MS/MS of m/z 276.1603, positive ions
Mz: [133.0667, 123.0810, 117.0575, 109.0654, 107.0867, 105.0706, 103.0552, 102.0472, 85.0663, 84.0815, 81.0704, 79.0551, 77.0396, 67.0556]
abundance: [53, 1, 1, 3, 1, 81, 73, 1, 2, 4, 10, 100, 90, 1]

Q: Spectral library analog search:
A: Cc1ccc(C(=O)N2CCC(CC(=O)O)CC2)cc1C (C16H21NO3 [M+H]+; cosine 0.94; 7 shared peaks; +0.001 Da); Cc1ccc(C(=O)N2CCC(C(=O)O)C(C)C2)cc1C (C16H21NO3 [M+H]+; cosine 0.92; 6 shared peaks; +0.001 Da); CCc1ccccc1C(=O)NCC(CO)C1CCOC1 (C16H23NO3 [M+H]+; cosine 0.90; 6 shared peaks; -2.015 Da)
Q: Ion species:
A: [M+H]+
Q: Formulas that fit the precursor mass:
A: C16H21NO3 (+3.2 ppm), C14H18FN5 (-5.8 ppm), C9H18FN7O2 (+8.8 ppm); 11 CHNOPSFCl formulas within 10 ppm
Q: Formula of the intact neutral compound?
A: C16H21NO3
Q: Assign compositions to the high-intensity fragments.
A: 133.0667 C9H9O+; 105.0706 C8H9+; 103.0552 C8H7+; 79.0551 C6H7+; 77.0396 C6H5+
Q: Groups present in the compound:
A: carboxylic acid; amide; benzene ring
Q: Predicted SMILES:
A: CCc1ccc(C(=O)NC2(CC(=O)O)CCCC2)cc1
Q: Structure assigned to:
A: 2-[1-(4-ethylbenzamido)cyclopentyl]acetic acid
Q: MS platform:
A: Bruker timsTOF Pro 2
Q: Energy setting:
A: 60 eV
Q: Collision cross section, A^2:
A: 166.3
